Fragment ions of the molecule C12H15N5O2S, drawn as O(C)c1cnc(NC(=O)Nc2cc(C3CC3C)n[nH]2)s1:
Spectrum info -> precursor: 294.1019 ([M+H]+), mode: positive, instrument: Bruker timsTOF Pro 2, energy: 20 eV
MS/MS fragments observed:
DOMINANT (> 30 %): 164.0826 [C8H10N3O+]	131.0279 [C4H7N2OS+]
INTERMEDIATE (5–30 %): 138.1034 [C7H12N3+]
MINOR (≤ 5 %): 294.1029 [C12H16N5O2S+]	122.0353 [C5H4N3O+]	116.0046
